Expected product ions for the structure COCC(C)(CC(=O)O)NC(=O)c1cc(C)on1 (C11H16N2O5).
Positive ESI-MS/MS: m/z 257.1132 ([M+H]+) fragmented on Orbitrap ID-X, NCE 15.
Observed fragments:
113.060 : 1.00; 239.103 : 0.82; 225.087 : 0.51; 99.044 : 0.39; 127.050 : 0.22; 257.113 : 0.07; 165.066 : 0.07; 131.070 : 0.04; 207.077 : 0.03; 96.044 : 0.03
